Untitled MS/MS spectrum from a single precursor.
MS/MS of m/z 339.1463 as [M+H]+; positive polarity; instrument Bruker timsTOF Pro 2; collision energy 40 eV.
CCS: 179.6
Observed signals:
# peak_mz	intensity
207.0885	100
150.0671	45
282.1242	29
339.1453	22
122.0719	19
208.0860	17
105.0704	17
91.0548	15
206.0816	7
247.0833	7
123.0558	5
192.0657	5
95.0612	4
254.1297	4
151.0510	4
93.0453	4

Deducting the [M+H]+ adduct from the precursor gives 339.1463 - 1.0073 = 338.1390 Da.
We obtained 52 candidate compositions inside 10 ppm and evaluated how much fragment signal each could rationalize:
C18H18N4O3 +3.4 ppm, 94%
C13H19ClN8O +5.9 ppm, 92%
C12H19N8O2P +6.4 ppm, 94%
Equal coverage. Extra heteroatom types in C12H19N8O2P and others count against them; C18H18N4O3 stands (+3.4 ppm, RDBE 12).
Top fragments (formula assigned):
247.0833 C11H11N4O3+, loss of toluene (C7H8)
207.0885 C9H11N4O2+, loss of C9H8O
150.0671 C7H8N3O+, loss of C11H11NO2
105.0704 C8H9+, loss of C10H10N4O3
91.0548 C7H7+, loss of C11H12N4O3; benzyl/tropylium
Give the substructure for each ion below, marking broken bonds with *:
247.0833 *CC(=O)Nc1cnc2c(c1)c(=O)n(C)c(=O)n2C
207.0885 *Nc1cnc2c(c1)c(=O)n(C)c(=O)n2C
105.0704 *CCc1ccccc1
91.0548 *Cc1ccccc1
These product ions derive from O=c1c2cc(NC(=O)CCc3ccccc3)cnc2n(C)c(=O)n1C, molecular formula C18H18N4O3.
